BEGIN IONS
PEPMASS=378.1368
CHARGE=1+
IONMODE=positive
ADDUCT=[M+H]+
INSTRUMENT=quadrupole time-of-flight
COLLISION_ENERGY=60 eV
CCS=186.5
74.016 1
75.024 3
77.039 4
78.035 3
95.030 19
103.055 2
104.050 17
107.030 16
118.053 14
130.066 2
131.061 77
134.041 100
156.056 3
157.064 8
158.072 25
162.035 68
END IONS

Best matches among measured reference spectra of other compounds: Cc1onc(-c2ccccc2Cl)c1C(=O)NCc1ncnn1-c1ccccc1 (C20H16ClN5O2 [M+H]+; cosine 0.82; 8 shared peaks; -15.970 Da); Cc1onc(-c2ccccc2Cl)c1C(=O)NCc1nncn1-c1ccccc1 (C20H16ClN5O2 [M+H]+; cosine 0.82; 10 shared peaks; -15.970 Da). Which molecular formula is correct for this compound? C20H16FN5O2. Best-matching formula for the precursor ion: C20H17FN5O2+. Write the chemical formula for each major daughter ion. 162.035 C9H5FNO+; 158.072 C9H8N3+; 134.041 C8H5FN+; 95.030 C6H4F+. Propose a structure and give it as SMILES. Cc1onc(-c2ccc(F)cc2)c1C(=O)NCc1cccnc1-n1cccn1.
